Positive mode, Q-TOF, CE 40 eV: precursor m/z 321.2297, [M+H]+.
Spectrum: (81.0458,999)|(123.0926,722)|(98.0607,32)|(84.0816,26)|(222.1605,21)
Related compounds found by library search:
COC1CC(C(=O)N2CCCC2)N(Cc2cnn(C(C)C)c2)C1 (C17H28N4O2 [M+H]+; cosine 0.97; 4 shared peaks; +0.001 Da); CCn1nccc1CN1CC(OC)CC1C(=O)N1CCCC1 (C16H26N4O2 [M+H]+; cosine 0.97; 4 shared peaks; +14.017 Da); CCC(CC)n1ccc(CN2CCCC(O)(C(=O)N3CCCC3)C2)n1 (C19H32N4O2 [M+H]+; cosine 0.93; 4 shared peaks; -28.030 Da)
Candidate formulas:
C17H28N4O2 (+3.7 ppm), C12H29ClN8 (+6.4 ppm), C14H32N4O2S (-6.8 ppm); 12 CHNOPSFCl formulas within 10 ppm
Anyone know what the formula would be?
C17H28N4O2
Major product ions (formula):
123.0926 C7H11N2+; 98.0607 C5H8NO+; 81.0458 C4H5N2+
Deduced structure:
COC1CC(C(=O)N2CCCC2)N(Cc2ccnn2C(C)C)C1
